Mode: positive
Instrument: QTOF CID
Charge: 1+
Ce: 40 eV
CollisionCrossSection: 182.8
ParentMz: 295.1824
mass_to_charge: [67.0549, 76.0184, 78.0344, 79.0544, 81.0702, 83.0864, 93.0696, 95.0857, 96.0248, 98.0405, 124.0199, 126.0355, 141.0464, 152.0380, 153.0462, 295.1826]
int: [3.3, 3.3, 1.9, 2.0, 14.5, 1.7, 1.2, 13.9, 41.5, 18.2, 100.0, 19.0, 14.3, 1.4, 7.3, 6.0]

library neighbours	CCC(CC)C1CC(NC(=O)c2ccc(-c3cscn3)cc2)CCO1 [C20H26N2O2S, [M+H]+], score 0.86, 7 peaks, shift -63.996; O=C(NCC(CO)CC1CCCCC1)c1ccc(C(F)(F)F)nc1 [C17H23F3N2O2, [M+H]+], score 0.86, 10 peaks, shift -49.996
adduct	[M+H]+
neutral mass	294.1744
formula	C16H23FN2O2
precursor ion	C16H24FN2O2+
rdbe	6
smiles	O=C(NCC(CO)CC1CCCCC1)c1cncc(F)c1
